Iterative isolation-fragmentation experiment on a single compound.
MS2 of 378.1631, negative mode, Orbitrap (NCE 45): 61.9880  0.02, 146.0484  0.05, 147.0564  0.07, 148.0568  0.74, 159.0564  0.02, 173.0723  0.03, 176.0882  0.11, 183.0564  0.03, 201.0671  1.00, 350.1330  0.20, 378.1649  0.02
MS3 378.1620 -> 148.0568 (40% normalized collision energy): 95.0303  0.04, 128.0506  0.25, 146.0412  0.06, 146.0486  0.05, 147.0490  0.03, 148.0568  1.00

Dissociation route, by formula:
C22H21FN3O2- -(C13H14N2O2)-> C9H7FN-
ADDUCT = [M-H]-
FORMULA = C22H22FN3O2
SMILES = O=C(CCCc1ccc2[nH]c(=O)[nH]c2c1)N1CC2(CCC2)c2c(F)cccc21
